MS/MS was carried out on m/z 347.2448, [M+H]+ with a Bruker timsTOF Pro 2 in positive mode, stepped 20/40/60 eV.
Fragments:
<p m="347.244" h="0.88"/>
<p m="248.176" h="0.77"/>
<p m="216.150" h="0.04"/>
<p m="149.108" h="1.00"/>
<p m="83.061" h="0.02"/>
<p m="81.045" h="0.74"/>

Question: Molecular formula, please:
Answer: C19H30N4O2
Question: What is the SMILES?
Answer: COC1CC(C(=O)N2CCCC2)N(Cc2ccn(C3CCCC3)n2)C1
